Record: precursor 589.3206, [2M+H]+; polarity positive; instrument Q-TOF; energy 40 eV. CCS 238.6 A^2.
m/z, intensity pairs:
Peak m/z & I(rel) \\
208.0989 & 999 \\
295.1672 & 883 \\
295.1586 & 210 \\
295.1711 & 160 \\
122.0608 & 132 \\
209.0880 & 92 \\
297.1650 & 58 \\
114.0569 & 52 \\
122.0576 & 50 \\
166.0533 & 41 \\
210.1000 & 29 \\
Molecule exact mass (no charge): 294.1580. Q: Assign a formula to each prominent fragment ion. 295.1672 C15H23N2O4+; 208.0989 C11H14NO3+; 122.0608 C7H8NO+; 114.0569 C5H8NO2+. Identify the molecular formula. C15H22N2O4. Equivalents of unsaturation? 6. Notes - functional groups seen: ester, amide, morpholine. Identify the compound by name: propan-2-yl 2,4-dimethyl-5-(morpholine-4-carbonyl)-1H-pyrrole-3-carboxylate. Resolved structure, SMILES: C1CN(C(=O)c2[nH]c(C)c(C(=O)OC(C)C)c2C)CCO1.
